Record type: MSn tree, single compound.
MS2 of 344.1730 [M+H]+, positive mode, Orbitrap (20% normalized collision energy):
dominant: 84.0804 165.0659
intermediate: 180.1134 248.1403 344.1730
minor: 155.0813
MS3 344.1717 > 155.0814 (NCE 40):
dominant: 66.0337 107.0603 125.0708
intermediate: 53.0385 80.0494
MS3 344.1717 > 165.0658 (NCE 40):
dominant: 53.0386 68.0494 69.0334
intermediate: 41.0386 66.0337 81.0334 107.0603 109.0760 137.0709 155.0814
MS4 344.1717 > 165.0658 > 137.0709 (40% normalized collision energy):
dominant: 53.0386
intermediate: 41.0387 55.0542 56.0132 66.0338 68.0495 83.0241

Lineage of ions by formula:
C17H22N5O3+ -(C9H13N3O)-> C8H9N2O2+ -(CO)-> C7H9N2O+
Write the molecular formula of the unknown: C17H21N5O3
In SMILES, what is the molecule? Cc1ncn(CC(=O)N2CCCC(Oc3ncccn3)C2)c(=O)c1C
